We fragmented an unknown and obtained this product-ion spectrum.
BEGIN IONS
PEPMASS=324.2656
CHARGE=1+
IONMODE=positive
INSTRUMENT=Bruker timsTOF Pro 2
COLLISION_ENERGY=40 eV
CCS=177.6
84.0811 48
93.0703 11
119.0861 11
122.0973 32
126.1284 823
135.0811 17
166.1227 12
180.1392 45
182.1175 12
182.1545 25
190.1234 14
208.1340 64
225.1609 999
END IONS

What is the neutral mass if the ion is [M+H]+? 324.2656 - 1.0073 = 323.2583 Da.
Mass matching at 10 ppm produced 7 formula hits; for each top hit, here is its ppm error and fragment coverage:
C11H33N9S +1.1 ppm, 92%
C18H33N3O2 +3.2 ppm, 98%
C13H34ClN7 +5.9 ppm, 52%
C23H33N -9.2 ppm, 44%
Given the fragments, C18H33N3O2 is the most plausible formula (+3.2 ppm; RDBE 4).
Diagnostic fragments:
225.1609 C12H21N2O2+, loss of C6H13N
208.1340 C12H18NO2+, loss of C6H16N2
180.1392 C11H18NO+, loss of C7H16N2O
126.1284 C8H16N+, loss of C10H18N2O2
84.0811 C5H10N+, loss of C13H24N2O2; tetrahydropyridinium (piperidine type)
Which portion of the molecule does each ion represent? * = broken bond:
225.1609 *CCN1CCC(C2OCCC2C(N)=O)CC1
208.1340 *CCN1CCC(C2OCCC2C(*)=O)CC1
180.1392 *CCN1CCC(C2OCCC2*)CC1
126.1284 *CCN1CCC(C)CC1
Compound: CC1CCN(CCN2CCC(C3OCCC3C(N)=O)CC2)CC1; Formula: C18H33N3O2
